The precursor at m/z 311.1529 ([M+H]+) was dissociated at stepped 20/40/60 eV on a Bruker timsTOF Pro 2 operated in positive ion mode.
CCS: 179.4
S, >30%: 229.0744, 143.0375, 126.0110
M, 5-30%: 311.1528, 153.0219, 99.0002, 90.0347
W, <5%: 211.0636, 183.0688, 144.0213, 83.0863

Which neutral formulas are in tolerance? C16H23ClN2O2 (+2.6 ppm), C15H28Cl2O2 (-3.3 ppm), C14H19F5N2 (-3.9 ppm), C14H19FN4O3 (+4.9 ppm); 30 CHNOPSFCl formulas within 10 ppm
Which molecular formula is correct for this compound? C16H23ClN2O2
What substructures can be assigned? amide; pyridine; aryl chloride
What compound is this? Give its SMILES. CCC(OC1CCCCC1)C(=O)NCc1ccc(Cl)cn1
What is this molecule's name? N-[(5-chloropyridin-2-yl)methyl]-2-(cyclohexyloxy)butanamide
